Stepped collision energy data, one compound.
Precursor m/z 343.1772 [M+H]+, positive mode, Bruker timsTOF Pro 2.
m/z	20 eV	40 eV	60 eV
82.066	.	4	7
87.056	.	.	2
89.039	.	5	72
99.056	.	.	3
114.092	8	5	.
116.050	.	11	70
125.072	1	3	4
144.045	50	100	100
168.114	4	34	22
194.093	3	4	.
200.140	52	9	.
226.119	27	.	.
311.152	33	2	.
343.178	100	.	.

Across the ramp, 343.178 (C18H23N4O3+) is the base peak at the low end and 144.045 (C9H6NO+) at the high end.
Question: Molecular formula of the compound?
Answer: C18H22N4O3
Question: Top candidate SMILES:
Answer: C1C2NC(=O)N(CCOC)C2CCN1C(=O)c1cc2ccccc2[nH]1
Question: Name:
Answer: (3aR,7aS)-5-(1H-indole-2-carbonyl)-1-(2-methoxyethyl)-octahydro-1H-imidazo[4,5-c]pyridin-2-one
